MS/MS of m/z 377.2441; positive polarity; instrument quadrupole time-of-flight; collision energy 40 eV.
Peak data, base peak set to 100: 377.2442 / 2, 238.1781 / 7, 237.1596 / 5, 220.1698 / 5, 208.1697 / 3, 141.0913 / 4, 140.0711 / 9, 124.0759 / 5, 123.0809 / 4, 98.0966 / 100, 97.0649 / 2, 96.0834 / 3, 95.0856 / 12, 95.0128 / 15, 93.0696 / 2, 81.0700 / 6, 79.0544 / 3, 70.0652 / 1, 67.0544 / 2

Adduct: [M+H]+
Formula: C21H32N2O4
Smiles: CCN(C(=O)c1ccoc1)C1CCCN(C(=O)CCC2CCOCC2)CC1
